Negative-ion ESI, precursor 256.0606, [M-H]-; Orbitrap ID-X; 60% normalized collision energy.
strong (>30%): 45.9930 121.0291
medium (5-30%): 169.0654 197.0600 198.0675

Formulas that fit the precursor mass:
C8H12N5O3P (+0.4 ppm), C9H11F4NO3 (+1.4 ppm), C9H20ClNOS2 (+1.5 ppm), C15H12FNS (+1.7 ppm), C14H11NO4 (-3.6 ppm); 13 CHNOPSFCl formulas within 5 ppm
Best-fit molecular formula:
C14H11NO4
Fragmentation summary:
198.0675 C13H10O2-, 197.0600 C13H9O2-, 121.0291 C7H5O2-, 45.9930 NO2-
Functional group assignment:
aldehyde; phenol; nitro; benzene ring
Structural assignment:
O=Cc1cc(Cc2ccccc2)cc([N+](=O)[O-])c1O
What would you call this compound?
5-benzyl-2-hydroxy-3-nitrobenzaldehyde
